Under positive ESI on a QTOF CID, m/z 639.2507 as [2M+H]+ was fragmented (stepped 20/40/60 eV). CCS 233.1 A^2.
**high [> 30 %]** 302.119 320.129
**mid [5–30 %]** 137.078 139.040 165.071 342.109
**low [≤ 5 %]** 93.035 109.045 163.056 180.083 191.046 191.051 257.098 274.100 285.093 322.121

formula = C17H18FNO4
groups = carboxylic acid, amide, benzene ring, furan, aryl fluoride
smiles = Cc1cc(CNC(=O)C(C)Cc2cccc(F)c2)oc1C(=O)O
